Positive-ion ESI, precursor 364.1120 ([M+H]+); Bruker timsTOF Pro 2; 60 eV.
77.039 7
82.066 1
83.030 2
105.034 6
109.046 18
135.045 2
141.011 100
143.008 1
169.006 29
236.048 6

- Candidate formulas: C18H11F2N7 (+0.9 ppm), C19H19ClFNO3 (+2.7 ppm), C10H18F4N5O3P (-10.0 ppm); 111 CHNOPSFCl formulas within 10 ppm
- Give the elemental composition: C19H19ClFNO3
- Which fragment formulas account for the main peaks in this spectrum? 109.046 C7H6F+
- Substructure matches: carboxylic acid, alcohol, tertiary amine, benzene ring, pyrrolidine, aryl fluoride, aryl chloride
- Can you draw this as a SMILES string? O=C(O)c1ccc(CN2CCC(O)(Cc3ccc(F)cc3)C2)cc1Cl
